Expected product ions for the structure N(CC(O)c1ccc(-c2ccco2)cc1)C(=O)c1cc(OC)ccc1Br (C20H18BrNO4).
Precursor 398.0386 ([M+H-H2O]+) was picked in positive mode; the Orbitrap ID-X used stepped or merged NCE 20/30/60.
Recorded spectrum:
>30%: 212.955. 5-30%: 124.051,78.046,169.936. <5%: 172.959,202.970,398.039.
